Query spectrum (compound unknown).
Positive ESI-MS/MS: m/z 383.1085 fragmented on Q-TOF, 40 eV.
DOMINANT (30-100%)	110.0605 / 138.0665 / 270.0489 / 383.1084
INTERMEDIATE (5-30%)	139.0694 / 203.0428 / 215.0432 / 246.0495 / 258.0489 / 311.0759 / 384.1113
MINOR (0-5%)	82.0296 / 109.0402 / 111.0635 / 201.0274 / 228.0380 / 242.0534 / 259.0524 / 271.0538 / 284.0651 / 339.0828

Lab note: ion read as [M+H]+, so M = 383.1085 - 1.0073 = 382.1012 Da.
My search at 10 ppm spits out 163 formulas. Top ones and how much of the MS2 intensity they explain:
C17H17ClF2N4O2 +1.1 ppm, 96%
C16H17F2N4O3P +1.5 ppm, 96%
C15H13F3N6O3 +2.9 ppm, 95%
The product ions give C15H13F3N6O3 and C17H17ClF2N4O2 the same support; formula: C15H13F3N6O3 (+2.9 ppm, RDBE 11).
Fragment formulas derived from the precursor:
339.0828 C13H10F3N6O2+, loss of C2H4O
258.0489 C10H7F3N3O2+, loss of C5H7N3O
246.0495 C9H7F3N3O2+, loss of C6H7N3O
138.0665 C6H8N3O+, loss of C9H6F3N3O2
Which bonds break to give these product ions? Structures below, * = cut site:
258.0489 *Cn1c(=O)c2ccc(C(F)(F)F)nc2n(C)c1=O
246.0495 *n1c(=O)c2ccc(C(F)(F)F)nc2n(C)c1=O
138.0665 *Cc1nnc2n1CCOC2
Spectrum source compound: Cn1c(=O)n(Cc2nnc3n2CCOC3)c(=O)c2ccc(C(F)(F)F)nc21, C15H13F3N6O3.
Remember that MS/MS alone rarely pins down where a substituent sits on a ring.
